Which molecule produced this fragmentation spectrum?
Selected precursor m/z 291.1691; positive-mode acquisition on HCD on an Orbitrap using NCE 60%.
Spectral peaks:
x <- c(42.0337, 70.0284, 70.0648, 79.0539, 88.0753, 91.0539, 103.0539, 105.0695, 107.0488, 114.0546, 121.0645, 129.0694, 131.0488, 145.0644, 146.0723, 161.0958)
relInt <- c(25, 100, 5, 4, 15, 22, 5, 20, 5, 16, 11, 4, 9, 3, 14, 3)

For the [M+H]+ case the neutral comes to 291.1691 - 1.0073 = 290.1618 Da.
Candidate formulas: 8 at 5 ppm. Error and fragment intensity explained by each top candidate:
C10H23N6O2P -0.6 ppm, 92%
C9H19FN8O2 +1.1 ppm, 95%
C16H22N2O3 -4.2 ppm, 100%
Since C16H22N2O3 explains more fragment intensity than any rival, it was chosen (-4.2 ppm, RDBE 7).
Major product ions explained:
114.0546 C5H8NO2+, loss of C11H15NO
105.0695 C8H9+, loss of C8H14N2O3
91.0539 C7H7+, loss of C9H16N2O3
70.0284 C3H4NO+, loss of C13H19NO2
42.0337 C2H4N+, loss of C14H19NO3
Best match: c1ccc(C2(CNC(=O)N3CCOCC3)CC2)c(OC)c1 [C16H22N2O3]
